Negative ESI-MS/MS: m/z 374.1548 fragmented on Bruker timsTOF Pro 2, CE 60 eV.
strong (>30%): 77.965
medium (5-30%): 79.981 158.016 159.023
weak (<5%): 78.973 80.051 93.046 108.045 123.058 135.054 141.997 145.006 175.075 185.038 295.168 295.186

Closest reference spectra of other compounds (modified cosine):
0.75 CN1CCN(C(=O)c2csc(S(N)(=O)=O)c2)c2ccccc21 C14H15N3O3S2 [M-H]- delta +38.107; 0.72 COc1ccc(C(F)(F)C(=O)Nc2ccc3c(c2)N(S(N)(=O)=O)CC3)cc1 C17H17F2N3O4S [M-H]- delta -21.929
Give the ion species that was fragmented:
[M-H]-
What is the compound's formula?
C19H25N3O3S
Can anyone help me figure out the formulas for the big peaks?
159.023 C5H7N2O2S-, 158.016 C5H6N2O2S-, 77.965 NO2S-
Please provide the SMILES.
Cn1cc(S(N)(=O)=O)cc1C(=O)N1CCC(CCc2ccccc2)CC1
